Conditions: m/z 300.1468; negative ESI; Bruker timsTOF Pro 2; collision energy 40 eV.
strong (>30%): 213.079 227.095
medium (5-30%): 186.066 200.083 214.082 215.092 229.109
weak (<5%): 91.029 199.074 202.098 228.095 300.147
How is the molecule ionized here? [M-H]-
Which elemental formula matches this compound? C15H19N5O2
Tentative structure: c1cc(-c2nc(C)c(C)c(=O)[nH]2)cnc1NCC(=O)NCC
